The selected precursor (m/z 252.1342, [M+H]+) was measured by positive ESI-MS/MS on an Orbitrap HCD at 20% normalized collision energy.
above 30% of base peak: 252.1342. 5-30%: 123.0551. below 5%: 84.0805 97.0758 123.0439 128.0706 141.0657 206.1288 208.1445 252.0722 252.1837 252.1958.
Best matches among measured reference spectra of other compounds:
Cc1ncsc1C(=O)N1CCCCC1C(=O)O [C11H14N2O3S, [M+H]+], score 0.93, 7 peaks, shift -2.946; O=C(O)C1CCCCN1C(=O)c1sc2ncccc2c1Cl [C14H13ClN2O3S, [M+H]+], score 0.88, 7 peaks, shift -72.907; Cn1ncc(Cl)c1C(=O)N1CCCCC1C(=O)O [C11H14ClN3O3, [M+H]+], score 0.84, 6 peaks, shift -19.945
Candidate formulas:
C12H17N3O3 (-0.3 ppm), C10H19F2N3S (+0.6 ppm), C7H18ClN7O (+3.1 ppm), C9H18FN3O4 (-4.8 ppm)
Neutral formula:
C12H17N3O3
Annotate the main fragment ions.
123.0551 C6H7N2O+, 84.0805 C5H10N+
Any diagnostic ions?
84.0805 = tetrahydropyridinium (piperidine type)
Compound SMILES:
Cc1cc(C(=O)N2CCCCC2C(=O)O)n(C)n1
